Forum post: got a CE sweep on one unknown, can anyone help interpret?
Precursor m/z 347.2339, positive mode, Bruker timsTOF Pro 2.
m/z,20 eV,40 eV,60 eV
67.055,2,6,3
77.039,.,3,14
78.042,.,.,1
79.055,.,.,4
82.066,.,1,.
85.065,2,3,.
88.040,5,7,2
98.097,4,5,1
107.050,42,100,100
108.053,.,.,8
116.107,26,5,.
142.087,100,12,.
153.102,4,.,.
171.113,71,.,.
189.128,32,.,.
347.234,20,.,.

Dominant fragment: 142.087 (C7H12NO2+) at low energy, 107.050 (C7H7O+) at high energy.
{"adduct": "[M+H]+", "fragments": "189.128 C13H17O+, 171.113 C8H15N2O2+, 142.087 C7H12NO2+, 116.107 C6H14NO+, 107.050 C7H7O+, 77.039 C6H5+", "formula": "C20H30N2O3", "smiles": "CN(CC1CC(O)C1)C(=O)NCc1ccc(OC2CCCCC2)cc1"}
